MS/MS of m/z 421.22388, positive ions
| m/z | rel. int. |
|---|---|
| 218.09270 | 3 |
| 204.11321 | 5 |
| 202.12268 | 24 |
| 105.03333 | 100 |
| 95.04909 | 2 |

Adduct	[M+H]+
Candidate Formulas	C24H28N4O3 (+1.1 ppm), C17H34F2O9 (-1.2 ppm), C16H29F5N4O3 (+1.5 ppm); 54 CHNOPSFCl formulas within 5 ppm
Formula	C24H28N4O3
Precursor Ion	C24H29N4O3+
Fragments	204.11321 C11H14N3O+; 202.12268 C13H16NO+; 105.03333 C7H5O+
Diagnostic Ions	105.03333 = benzoyl
Smiles	COCCn1c(NC(=O)C2(C)CCCN(C(=O)c3ccccc3)C2)nc2ccccc21
Instrument	Orbitrap ID-X
Collision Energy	45% (normalized)
